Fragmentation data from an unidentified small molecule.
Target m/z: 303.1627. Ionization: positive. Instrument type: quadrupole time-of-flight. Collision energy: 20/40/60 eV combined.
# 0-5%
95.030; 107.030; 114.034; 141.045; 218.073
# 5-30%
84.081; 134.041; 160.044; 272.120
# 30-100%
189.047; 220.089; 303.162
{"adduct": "[M+H]+", "formula": "C16H19FN4O", "smiles": "CN(C(=O)c1ccn(-c2ccccc2F)n1)C1CCNCC1"}
